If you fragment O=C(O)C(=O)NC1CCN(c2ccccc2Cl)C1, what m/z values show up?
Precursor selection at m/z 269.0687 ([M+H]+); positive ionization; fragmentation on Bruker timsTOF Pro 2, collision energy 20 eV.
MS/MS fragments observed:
strong, above 30% of base peak: 180.0585 [C10H11ClN+] 197.0851 [C10H14ClN2+] 225.0797 [C11H14ClN2O+]
medium, 5-30%: 140.0272 [C7H7ClN+] 269.0691 [C12H14ClN2O3+]
CCS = 155.6
